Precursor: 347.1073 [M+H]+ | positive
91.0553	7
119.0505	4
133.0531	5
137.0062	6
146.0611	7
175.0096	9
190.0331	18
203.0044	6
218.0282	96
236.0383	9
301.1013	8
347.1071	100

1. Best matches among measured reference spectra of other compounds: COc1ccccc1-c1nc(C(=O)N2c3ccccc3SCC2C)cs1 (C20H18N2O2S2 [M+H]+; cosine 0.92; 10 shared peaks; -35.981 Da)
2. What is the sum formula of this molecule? C17H18N2O4S
3. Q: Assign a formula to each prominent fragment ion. 218.0282 C11H8NO2S+; 190.0331 C10H8NOS+; 175.0096 C9H5NOS+
4. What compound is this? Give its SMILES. COc1ccccc1-c1nc(C(=O)N2CCC(C)(C(=O)O)C2)cs1
5. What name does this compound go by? 1-[2-(2-methoxyphenyl)-1,3-thiazole-4-carbonyl]-3-methylpyrrolidine-3-carboxylic acid
6. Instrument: Bruker timsTOF Pro 2
7. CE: 20/40/60 eV combined
8. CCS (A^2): 180.1
